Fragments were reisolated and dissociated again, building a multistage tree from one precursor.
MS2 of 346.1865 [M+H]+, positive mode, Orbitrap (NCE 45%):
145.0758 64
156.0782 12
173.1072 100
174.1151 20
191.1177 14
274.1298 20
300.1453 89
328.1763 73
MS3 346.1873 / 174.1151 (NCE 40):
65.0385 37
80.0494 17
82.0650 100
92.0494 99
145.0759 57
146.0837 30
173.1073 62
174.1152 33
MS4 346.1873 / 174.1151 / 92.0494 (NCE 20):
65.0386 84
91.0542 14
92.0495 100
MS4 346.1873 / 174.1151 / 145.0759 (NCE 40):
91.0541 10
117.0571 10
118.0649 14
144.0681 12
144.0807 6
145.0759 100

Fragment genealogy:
C17H24N5O3+, minus C6H10N3O3 gives C11H14N2+, minus C5H8N gives C6H6N+
C17H24N5O3+, minus C6H10N3O3 gives C11H14N2+, minus C2H5 gives C9H9N2+
{"formula": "C17H23N5O3", "smiles": "COc1cc(OC)nc(NCc2ccnc(N3CCCC(O)C3)c2)n1"}
